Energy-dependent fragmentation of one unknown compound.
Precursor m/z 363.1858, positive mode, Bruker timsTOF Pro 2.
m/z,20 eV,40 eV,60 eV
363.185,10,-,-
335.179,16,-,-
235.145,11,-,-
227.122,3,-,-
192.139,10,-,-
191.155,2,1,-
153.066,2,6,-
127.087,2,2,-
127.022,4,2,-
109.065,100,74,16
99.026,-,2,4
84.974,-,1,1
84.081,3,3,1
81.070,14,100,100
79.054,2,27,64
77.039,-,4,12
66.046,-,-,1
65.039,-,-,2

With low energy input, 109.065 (C7H9O+) is the prominent product ion; with high energy input, 81.070 (C6H9+) is.
ADDUCT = [M+H]+
FORMULA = C18H26N4O2S
SMILES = CC(C)c1nnsc1C(=O)NC1CCN(C(=O)C23CCCC2C3)CC1
